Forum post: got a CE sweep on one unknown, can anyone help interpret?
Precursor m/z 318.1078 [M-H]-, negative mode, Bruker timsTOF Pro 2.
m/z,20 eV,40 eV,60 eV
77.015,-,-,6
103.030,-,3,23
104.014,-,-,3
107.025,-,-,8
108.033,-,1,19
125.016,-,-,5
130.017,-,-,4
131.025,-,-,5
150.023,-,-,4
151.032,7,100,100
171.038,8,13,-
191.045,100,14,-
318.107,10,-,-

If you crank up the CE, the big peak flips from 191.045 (C7H6F3N2O-) to 151.032 (C7H4FN2O-).
Main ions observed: 191.045 C7H6F3N2O-, 171.038 C7H5F2N2O-, 151.032 C7H4FN2O-, 108.033 C5H4N2O-, 103.030 C6H3N2-
MolecularFormula: C13H16F3N3O3
Substance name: 3-(3-methyloxolan-3-yl)-1-[2-(2,2,2-trifluoroethoxy)pyridin-4-yl]urea
SMILES: CC1(NC(=O)Nc2ccnc(OCC(F)(F)F)c2)CCOC1
